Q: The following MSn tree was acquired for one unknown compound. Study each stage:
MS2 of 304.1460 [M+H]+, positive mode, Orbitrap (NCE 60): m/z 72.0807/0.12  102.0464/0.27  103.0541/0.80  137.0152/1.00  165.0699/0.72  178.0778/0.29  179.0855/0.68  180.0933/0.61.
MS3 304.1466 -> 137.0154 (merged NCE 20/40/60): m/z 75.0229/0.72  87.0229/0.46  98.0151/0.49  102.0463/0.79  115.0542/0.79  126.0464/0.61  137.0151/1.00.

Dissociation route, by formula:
C18H23ClNO+ -(C10H17NO)-> C8H6Cl+
What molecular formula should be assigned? C18H22ClNO. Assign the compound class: Benzenoids > Benzene and substituted derivatives > Diphenylmethanes. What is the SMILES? CN(C)CCOC(C)(c1ccccc1)c1ccc(Cl)cc1. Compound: Chlorphenoxamine.
